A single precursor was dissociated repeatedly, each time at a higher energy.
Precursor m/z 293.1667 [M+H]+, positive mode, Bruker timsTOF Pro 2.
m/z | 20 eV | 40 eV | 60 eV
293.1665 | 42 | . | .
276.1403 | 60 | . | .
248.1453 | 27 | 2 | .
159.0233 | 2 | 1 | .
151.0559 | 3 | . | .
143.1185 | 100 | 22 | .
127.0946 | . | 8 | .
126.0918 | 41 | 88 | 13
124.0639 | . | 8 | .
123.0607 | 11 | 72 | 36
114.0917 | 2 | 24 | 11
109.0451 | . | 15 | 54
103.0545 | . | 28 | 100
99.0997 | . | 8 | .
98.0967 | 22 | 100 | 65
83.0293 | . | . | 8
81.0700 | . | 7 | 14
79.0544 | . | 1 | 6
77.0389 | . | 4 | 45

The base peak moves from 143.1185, C7H15N2O+, at the lowest energy to 103.0545, C8H7+, at the highest.
formula: C16H21FN2O2
smiles: CC1CCC(C(N)=O)CN1C(=O)CCc1ccccc1F
